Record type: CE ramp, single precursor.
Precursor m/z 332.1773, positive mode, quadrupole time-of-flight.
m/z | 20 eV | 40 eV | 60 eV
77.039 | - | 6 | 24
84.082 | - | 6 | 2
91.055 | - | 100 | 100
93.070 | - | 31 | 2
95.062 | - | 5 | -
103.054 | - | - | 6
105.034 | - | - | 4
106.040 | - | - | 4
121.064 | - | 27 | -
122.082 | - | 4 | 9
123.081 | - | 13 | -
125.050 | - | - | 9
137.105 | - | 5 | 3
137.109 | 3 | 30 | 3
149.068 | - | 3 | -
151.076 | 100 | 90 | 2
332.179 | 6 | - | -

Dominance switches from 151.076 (C9H11O2+) to 91.055 (C7H7+) across the collision energy range.
ADDUCT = [M+H]+
FRAGMENTS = 151.076 C9H11O2+, 121.064 C8H9O+, 91.055 C7H7+, 77.039 C6H5+
FORMULA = C18H22FN3O2
SMILES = COc1cccc(OC)c1CNC1CCN(c2ncccc2F)C1
